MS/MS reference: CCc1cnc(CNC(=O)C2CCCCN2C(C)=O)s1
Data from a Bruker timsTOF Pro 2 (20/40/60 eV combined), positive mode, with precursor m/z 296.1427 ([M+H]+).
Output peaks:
(84.081;100) C5H10N+
(126.092;80) C7H12NO+
(154.087;78) C8H12NO2+
(278.132;2) C14H20N3OS+
